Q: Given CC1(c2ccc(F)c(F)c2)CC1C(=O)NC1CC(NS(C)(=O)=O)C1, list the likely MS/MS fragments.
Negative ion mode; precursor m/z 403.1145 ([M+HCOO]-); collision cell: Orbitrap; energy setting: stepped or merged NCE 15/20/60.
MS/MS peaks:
ms2 = [(357.1083,1000),(146.0277,326),(167.0679,323),(210.0729,224),(41.9983,148),(165.0524,88),(93.9967,78),(139.0367,42),(44.9979,40),(78.9858,40),(103.9938,35),(120.0123,34)]
